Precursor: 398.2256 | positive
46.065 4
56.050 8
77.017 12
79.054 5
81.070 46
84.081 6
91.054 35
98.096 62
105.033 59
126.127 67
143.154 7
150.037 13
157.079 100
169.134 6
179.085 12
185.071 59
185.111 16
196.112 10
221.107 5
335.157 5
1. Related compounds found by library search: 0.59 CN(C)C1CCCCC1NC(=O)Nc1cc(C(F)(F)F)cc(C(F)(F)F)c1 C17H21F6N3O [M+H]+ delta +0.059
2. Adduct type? [M+H]+
3. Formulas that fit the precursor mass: C15H27N9O4 (-0.7 ppm), C23H31N3OS (-1.2 ppm), C15H29F6N3O2 (+4.9 ppm); 28 CHNOPSFCl formulas within 5 ppm
4. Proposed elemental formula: C23H31N3OS
5. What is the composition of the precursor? C23H32N3OS+
6. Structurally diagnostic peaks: 91.054 = benzyl/tropylium
7. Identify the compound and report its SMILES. CN(C)C1CCCCC1NC(=S)NC(c1ccccc1)C(O)c1ccccc1
8. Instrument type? Orbitrap ID-X
9. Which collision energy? NCE 60
